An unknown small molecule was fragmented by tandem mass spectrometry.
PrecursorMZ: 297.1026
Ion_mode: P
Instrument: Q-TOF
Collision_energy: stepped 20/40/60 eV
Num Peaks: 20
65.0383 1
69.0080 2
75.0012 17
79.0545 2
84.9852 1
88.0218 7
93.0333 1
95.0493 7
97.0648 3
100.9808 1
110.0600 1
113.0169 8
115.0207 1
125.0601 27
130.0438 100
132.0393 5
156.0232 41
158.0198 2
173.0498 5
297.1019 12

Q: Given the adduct [M+H]+, what is the neutral mass? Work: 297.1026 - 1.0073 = 296.0953 Da.
At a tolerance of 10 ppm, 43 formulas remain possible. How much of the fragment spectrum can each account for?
C9H17FN4O4S -0.4 ppm, 100%
C12H16N4O3S +3.4 ppm, 100%
C10H13FN8S -5.0 ppm, 99%
C7H14F2N8OS -8.8 ppm, 100%
Rather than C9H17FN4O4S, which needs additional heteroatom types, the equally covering C12H16N4O3S is selected (+3.4 ppm, RDBE 7).
What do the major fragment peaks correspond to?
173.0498 C5H9N4OS+, loss of C7H8O2
156.0232 C5H6N3OS+, loss of C7H11NO2
130.0438 C4H8N3S+, loss of C8H9NO3
125.0601 C7H9O2+, loss of C5H8N4OS
113.0169 C4H5N2S+, loss of C8H12N2O3
95.0493 C6H7O+, loss of C6H10N4O2S
Interpreted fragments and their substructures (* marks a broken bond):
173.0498 *NC(=O)Nc1nnc(CC)s1
156.0232 *C(=O)Nc1nnc(CC)s1
130.0438 *Nc1nnc(CC)s1
125.0601 *C(COC)c1ccco1
In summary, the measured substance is CCc1nnc(NC(=O)NC(COC)c2ccco2)s1, of composition C12H16N4O3S.
